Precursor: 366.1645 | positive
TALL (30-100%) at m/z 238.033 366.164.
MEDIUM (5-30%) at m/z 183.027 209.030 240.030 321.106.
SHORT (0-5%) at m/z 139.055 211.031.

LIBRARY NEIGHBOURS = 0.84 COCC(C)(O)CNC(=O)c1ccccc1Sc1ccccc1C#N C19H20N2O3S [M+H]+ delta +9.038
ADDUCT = [M+H]+
NEUTRAL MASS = 365.1562
FORMULA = C21H23N3OS
FRAGMENTS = 321.106 C19H17N2OS+; 238.033 C14H8NOS+; 209.030 C13H7NS+; 183.027 C12H7S+
GROUPS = amide; tertiary amine; nitrile; benzene ring; piperidine
SMILES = CN(C)C1CCCN(C(=O)c2ccccc2Sc2ccccc2C#N)C1
INSTRUMENT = Bruker timsTOF Pro 2
COLLISION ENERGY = stepped 20/40/60 eV
CCS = 180.9
